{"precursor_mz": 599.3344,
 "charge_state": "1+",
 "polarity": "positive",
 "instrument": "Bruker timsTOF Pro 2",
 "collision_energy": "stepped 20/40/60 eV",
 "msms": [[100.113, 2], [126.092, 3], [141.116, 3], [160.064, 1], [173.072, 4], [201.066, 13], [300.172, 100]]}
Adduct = [2M+H]+
Formula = C17H21N3O2
Precursor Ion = C34H43N6O4+
Smiles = CC1CCN(C(=O)COc2ccc(-n3cccn3)cc2)CC1
